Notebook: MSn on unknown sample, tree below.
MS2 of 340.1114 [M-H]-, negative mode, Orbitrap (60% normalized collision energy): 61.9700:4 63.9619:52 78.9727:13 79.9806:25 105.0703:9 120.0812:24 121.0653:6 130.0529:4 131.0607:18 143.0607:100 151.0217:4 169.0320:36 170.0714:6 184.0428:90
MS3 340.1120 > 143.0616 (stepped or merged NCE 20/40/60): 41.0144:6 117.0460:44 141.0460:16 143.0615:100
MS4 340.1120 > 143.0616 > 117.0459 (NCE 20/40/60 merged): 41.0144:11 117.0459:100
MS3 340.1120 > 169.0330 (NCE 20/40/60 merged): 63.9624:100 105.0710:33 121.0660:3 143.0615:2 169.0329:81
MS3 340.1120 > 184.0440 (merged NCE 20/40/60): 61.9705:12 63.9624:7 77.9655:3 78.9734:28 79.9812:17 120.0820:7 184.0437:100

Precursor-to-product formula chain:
C18H18N3O2S- -(C9H11NO2S)-> C9H7N2- -(C2H2)-> C7H5N2-
C18H18N3O2S- -(C10H9N3)-> C8H9O2S-
C18H18N3O2S- -(C10H8N2)-> C8H10NO2S-
{"formula": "C18H19N3O2S", "smiles": "Cc1ccc(C)c(S(=O)(=O)N2CC(c3nc4ccccc4[nH]3)C2)c1"}
